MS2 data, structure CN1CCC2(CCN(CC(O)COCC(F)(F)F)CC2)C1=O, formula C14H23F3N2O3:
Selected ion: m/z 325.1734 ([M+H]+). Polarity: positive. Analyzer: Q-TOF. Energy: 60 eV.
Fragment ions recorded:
> 30 %: [94.066 [C6H8N+] 96.081 [C6H10N+] 108.082 110.097 [C7H12N+] 112.077 [C6H10NO+] 120.081 122.097 124.077 136.113 139.088 146.098 153.103 167.119 179.119 181.135 252.121 [C11H17F3NO2+]]
CCS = 169.7
